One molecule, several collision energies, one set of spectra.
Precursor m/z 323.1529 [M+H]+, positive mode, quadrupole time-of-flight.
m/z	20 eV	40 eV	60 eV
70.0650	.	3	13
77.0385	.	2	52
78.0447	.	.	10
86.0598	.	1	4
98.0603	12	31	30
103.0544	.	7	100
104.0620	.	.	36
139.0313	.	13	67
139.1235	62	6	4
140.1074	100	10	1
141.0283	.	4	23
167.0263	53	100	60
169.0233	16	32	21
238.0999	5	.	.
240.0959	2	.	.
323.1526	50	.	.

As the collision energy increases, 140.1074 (C8H14NO+) gives way to 103.0544 (C8H7+) as the dominant ion.
MS2 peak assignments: 167.0263 C9H8ClO+; 140.1074 C8H14NO+; 139.1235 C8H15N2+; 139.0313 C8H8Cl+; 104.0620 C8H8+; 103.0544 C8H7+; 98.0603 C5H8NO+; 77.0385 C6H5+. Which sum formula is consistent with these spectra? C17H23ClN2O2. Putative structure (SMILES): Cc1cc(Cl)c(C(=O)NC(C)CCN2CCCC2=O)cc1C.
